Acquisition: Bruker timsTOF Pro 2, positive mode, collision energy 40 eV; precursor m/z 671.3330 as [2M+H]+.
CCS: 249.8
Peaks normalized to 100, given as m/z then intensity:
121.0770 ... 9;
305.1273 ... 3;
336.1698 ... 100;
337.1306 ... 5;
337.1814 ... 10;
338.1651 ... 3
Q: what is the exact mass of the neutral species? 335.1634. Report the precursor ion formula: C40H43N6O4+. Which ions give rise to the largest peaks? 336.1698 C20H22N3O2+, 121.0770 C7H9N2+. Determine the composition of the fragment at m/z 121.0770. C7H9N2+. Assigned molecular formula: C20H21N3O2. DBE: 12. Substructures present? amide; lactam; benzene ring; pyridine. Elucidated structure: Cc1ccc2c(c1)N(C(=O)C1CC(=O)N(C)C1c1cccnc1)CC2.
